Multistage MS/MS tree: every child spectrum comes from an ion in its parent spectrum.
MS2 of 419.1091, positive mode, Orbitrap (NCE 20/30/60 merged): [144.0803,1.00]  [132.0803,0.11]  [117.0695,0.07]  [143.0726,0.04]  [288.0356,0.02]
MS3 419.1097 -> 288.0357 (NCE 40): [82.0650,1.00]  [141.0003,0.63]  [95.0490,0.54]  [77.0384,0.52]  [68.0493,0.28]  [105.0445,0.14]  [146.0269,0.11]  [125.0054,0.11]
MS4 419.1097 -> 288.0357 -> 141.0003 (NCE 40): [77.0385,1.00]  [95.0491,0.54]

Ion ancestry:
C20H23N2O4S2+ -(C9H9N)-> C11H14NO4S2+ -(C5H9NO2S)-> C6H5O2S+
Question: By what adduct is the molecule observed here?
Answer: [M+H]+
Question: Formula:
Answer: C20H22N2O4S2
Question: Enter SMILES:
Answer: O=S1(=O)CC(NCCc2c[nH]c3ccccc23)C(S(=O)(=O)c2ccccc2)C1
